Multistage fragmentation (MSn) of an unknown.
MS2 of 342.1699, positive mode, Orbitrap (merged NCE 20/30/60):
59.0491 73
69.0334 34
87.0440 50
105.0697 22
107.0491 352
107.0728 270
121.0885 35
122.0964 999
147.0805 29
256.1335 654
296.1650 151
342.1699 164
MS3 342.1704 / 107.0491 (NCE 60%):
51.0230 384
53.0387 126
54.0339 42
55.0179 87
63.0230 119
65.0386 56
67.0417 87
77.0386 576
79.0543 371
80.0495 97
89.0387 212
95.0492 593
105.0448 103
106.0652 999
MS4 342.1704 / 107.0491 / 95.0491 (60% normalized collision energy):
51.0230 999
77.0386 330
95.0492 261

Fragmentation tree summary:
C20H24NO4+, minus C13H17NO3 gives C7H7O+, minus C gives C6H7O+
adduct: [M+H]+
formula: C20H23NO4
class: Phenoxyacetic acid derivatives
smiles: Cc1cc(C)cc(NC(=O)Cc2ccc(OC(C)(C)C(=O)O)cc2)c1
name: Efaproxiral
